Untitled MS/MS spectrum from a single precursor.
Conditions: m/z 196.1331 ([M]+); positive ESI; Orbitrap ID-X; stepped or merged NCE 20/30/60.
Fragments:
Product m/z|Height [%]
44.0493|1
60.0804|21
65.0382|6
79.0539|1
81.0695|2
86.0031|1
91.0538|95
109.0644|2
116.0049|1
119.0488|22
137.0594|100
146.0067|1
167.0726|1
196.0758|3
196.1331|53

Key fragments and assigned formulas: 137.0594 C8H9O2+, 119.0488 C8H7O+, 91.0538 C7H7+, 65.0382 C5H5+, 60.0804 C3H10N+. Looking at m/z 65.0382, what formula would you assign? C5H5+. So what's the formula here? C11H18NO2+. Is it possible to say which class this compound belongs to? Benzenoids / Phenols. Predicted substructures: phenol; quaternary ammonium; benzene ring. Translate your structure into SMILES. c1(CC[N+](C)(C)C)ccc(O)c(O)c1. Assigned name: Coryneine.
